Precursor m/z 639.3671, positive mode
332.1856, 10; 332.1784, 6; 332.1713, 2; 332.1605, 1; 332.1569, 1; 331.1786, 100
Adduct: [2M+Na]+
Formula: C20H24N2O
Fragments: 331.1786 C20H24N2NaO+
Instrument: Bruker timsTOF Pro 2
Collision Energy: 20 eV
Ccs: 278.1
